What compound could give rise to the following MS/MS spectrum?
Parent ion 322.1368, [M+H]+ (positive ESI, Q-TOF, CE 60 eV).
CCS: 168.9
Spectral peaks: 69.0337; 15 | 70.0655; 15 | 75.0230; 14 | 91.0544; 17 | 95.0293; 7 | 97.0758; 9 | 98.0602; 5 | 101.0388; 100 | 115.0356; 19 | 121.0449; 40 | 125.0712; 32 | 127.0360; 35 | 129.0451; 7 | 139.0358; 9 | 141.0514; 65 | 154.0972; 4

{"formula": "C16H17F2N3O2", "smiles": "c1(F)c(F)cccc1CCC(=O)N1CCC(c2nc(C)no2)C1"}
